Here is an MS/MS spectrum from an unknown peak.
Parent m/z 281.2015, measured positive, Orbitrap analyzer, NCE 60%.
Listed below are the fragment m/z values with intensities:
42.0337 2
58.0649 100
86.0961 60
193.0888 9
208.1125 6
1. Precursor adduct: [M+H]+
2. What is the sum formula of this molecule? C19H24N2
3. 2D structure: CN(C)CCCN1c2ccccc2CCc2ccccc21
4. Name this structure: imipramine
